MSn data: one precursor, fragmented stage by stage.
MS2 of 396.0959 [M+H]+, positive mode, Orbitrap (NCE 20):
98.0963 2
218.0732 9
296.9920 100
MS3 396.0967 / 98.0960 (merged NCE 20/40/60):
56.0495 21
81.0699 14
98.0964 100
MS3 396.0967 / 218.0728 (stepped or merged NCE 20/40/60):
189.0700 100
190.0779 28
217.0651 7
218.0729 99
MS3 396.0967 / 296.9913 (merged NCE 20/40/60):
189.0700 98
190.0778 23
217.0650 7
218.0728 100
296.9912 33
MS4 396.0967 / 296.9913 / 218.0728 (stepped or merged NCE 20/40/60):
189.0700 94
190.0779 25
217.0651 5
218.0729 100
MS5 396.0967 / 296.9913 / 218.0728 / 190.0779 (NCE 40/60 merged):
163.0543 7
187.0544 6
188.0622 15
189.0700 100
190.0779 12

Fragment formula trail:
C22H23BrNO+, minus C16H11BrO gives C6H12N+
C22H23BrNO+, minus C6H13BrN gives C16H10O+
C22H23BrNO+, minus C6H13N gives C16H10BrO+, minus Br gives C16H10O+, minus CO gives C15H10+
1. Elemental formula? C22H22BrNO
2. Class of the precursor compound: Indanones
3. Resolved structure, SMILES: O=C1C(=Cc2ccccc2)C(NC2CCCCC2)c2cc(Br)ccc21
